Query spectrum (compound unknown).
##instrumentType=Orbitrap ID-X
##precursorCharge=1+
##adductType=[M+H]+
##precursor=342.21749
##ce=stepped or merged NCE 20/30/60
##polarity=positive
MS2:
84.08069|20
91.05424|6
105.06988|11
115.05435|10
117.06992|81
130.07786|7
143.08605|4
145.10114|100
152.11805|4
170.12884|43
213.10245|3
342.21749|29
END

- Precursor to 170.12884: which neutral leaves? C12H12O
- Formula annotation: C20H27N3O2
- Unsaturation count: 9
- Which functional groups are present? amide, urea, benzene ring, piperidine
- Write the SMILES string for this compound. Cc1ccccc1C1(C(=O)N2CCCC(N3CCNC3=O)C2)CCC1
